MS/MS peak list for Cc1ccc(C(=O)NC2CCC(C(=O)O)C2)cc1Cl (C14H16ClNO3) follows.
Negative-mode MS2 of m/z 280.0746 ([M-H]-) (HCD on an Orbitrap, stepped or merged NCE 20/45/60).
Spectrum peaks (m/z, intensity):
280.074; 100 <C14H15ClNO3-> | 168.021; 3 <C8H7ClNO-> | 125.016; 3 <C7H6Cl-> | 111.045; 4 <C6H7O2-> | 41.998; 8 <CNO->
